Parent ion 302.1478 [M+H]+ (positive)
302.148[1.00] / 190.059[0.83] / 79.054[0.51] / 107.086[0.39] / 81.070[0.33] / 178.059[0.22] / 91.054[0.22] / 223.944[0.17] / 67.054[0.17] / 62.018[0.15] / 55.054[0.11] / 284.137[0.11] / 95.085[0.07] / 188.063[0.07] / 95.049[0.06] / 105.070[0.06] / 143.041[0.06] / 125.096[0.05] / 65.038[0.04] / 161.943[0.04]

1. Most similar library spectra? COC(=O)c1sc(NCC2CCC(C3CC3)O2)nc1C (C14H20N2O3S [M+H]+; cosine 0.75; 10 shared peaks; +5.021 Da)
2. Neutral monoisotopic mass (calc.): 301.1402
3. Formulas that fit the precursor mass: C10H24ClN3O5 (+0.2 ppm), C14H18F3N3O (+1.1 ppm), C17H17F2N3 (+4.9 ppm), C13H23ClF3NO (-5.0 ppm); 17 CHNOPSFCl formulas within 5 ppm
4. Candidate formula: C14H18F3N3O
5. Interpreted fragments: 190.059 C7H7F3N3+; 178.059 C6H7F3N3+; 107.086 C8H11+; 81.070 C6H9+; 79.054 C6H7+
6. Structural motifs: pyrrolidine; pyrimidine; trifluoromethyl
7. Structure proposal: C1CC2(CCCN2c2nc(C)cc(C(F)(F)F)n2)CCO1
8. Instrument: Orbitrap ID-X
9. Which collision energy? stepped or merged NCE 20/30/60
